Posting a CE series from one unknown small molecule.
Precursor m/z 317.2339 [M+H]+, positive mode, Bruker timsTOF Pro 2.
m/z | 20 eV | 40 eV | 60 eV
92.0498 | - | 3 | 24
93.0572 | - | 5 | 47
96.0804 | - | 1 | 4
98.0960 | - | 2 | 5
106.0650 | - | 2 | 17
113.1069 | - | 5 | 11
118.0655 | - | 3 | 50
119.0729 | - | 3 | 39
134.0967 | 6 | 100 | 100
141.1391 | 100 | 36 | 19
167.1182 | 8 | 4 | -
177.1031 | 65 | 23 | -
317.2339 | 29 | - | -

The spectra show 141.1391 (C8H17N2+) as the strongest signal at low energy, with 134.0967 (C9H12N+) taking its place at high energy.
FRAGMENTS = 177.1031 C10H13N2O+, 141.1391 C8H17N2+, 134.0967 C9H12N+, 119.0729 C8H9N+, 118.0655 C8H8N+, 113.1069 C6H13N2+, 106.0650 C7H8N+, 93.0572 C6H7N+
FORMULA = C18H28N4O
SMILES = CC(C)C(NC(=O)N1CCC2CCC(C1)N2C)c1ccccn1
